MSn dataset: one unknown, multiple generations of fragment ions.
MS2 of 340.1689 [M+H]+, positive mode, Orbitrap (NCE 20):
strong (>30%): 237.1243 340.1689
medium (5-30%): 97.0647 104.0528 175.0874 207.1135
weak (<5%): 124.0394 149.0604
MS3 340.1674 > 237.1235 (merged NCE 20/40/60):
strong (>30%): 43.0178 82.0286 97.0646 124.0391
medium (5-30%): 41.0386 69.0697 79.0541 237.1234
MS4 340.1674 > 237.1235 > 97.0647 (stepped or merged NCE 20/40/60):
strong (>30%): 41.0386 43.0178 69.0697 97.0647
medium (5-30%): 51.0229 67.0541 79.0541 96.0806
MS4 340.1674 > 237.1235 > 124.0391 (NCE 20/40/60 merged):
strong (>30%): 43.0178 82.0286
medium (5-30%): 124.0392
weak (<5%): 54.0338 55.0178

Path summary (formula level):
C16H26N3O3S+ -(C4H9NS)-> C12H17N2O3+ -(C6H8N2O2)-> C6H9O+
C16H26N3O3S+ -(C4H9NS)-> C12H17N2O3+ -(C6H11NO)-> C6H6NO2+
Give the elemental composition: C16H25N3O3S. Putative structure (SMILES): Cc1noc(C)c1C(=O)NCC1(N2CCSCC2)CCOCC1.
